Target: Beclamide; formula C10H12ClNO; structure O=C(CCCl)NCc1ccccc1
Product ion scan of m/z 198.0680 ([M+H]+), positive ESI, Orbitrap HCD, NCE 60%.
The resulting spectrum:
strong [>30%]: 91.054. medium [5-30%]: 65.038. weak [<5%]: 86.003.
